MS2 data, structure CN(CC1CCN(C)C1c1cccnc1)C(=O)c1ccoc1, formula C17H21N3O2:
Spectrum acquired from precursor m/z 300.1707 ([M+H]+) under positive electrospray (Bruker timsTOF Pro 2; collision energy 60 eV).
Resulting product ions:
<peaks>
[95.0129, 100]
[96.0809, 25]
[117.0574, 8]
[80.0496, 6]
[130.0655, 5]
[81.0571, 4]
[132.0810, 3]
</peaks>
